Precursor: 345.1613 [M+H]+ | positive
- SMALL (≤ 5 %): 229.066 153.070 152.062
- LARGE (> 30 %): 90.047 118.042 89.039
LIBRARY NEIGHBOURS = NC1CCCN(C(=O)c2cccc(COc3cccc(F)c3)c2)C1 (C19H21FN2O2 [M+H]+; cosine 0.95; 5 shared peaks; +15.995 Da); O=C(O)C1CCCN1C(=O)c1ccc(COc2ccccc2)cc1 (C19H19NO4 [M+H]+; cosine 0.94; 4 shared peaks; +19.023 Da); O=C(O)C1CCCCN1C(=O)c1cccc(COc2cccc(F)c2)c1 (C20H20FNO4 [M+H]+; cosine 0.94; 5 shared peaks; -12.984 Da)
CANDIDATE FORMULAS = C19H21FN2O3 (+1.2 ppm), C16H26Cl2N4 (+1.7 ppm), C10H26FN6O2PS (-5.6 ppm); 60 CHNOPSFCl formulas within 10 ppm
FORMULA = C19H21FN2O3
FRAGMENTS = 229.066 C14H10FO2+, 153.070 C12H9+, 118.042 C8H6O+, 90.047 C7H6+, 89.039 C7H5+
RDBE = 10
SMILES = CC(NC(=O)c1cccc(COc2cccc(F)c2)c1)C(=O)N(C)C
NAME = 2-({3-[(3-fluorophenoxy)methyl]phenyl}formamido)-N,N-dimethylpropanamide
INSTRUMENT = Bruker timsTOF Pro 2
COLLISION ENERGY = 60 eV
CCS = 249.9
